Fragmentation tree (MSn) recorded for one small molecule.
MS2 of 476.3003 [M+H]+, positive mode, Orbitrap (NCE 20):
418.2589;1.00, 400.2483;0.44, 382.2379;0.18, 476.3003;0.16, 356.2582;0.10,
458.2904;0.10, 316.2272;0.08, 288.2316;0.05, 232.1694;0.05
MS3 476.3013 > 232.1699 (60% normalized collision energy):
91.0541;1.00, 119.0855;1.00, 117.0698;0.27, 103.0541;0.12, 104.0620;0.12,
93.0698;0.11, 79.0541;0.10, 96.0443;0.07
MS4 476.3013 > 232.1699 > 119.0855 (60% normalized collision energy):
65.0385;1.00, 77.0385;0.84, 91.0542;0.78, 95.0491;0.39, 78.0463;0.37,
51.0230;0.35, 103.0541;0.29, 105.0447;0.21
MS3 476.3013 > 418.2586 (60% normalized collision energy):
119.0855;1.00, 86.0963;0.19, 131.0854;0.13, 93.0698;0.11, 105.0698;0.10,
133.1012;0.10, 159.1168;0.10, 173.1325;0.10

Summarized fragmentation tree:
C27H42NO6+ -(C3H6O)-> C24H36NO5+
- Assigned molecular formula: C27H41NO6
- Identify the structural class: Phenylpropanoids and polyketides / Macrolides and analogues
- SMILES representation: CC1=CC2C=C(C)C(C)C3C(CC(C)C)NC(=O)C23OC(=O)CC2OC(C)(C)OC2C(O)CC1
